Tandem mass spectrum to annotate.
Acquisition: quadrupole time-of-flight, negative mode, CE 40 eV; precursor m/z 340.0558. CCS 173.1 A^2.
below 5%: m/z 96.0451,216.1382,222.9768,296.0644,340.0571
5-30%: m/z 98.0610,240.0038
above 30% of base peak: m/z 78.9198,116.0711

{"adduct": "[M-H]-", "neutral_mass": "341.0627", "diagnostic_ions": "78.9198 = bromide", "formula": "C15H20BrNO3", "rdbe": "6", "smiles": "Cc1cc(CCC(=O)NC(C)CCC(=O)O)ccc1Br", "name": "4-[3-(4-bromo-3-methylphenyl)propanamido]pentanoic acid"}
